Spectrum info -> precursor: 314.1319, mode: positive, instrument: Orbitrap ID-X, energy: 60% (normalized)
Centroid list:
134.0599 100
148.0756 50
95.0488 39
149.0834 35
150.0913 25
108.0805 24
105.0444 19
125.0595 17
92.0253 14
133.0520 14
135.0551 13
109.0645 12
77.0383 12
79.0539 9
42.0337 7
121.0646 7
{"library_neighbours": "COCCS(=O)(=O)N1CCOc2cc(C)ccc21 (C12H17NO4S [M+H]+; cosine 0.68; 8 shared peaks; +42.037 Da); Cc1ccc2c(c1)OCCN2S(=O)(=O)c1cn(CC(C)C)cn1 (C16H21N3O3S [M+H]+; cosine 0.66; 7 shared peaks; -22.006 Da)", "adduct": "[M+H]+", "formula": "C17H19N3OS", "precursor_ion": "C17H20N3OS+", "diagnostic_ions": "77.0383 = phenyl", "smiles": "COc1ccc(C(C)=NNC(=S)Nc2cccc(C)c2)cc1", "name": "(2E)-2-[1-(4-methoxyphenyl)ethylidene]-N-(3-methylphenyl)hydrazinecarbothioamide"}
